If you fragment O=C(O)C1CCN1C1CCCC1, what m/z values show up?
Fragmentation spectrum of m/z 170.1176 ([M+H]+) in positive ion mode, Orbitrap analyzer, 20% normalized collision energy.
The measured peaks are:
minor, below 5%: 98.0962 [C6H12N+] | intermediate, 5-30%: 56.0492 [C3H6N+],69.0696 [C5H9+],102.0547 [C4H8NO2+],124.1119 [C8H14N+] | dominant, above 30% of base peak: 170.1176 [C9H16NO2+]
